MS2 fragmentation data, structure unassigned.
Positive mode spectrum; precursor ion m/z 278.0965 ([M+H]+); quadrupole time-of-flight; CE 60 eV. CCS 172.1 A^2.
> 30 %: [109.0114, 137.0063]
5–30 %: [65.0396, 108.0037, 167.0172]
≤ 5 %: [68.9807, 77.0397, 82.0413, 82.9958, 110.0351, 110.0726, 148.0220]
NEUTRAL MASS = 277.0885
PRECURSOR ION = C13H16N3O2S+
FRAGMENTS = 167.0172 C8H7O2S+, 137.0063 C7H5OS+, 109.0114 C6H5S+, 108.0037 C6H4S+
FORMULA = C13H15N3O2S
RDBE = 8
GROUPS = amide; thiophene; pyrazole
NAME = N-(1-ethyl-1H-pyrazol-4-yl)-4H,6H,7H-thieno[3,2-c]pyran-2-carboxamide
SMILES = CCn1cc(NC(=O)c2cc3c(s2)CCOC3)cn1
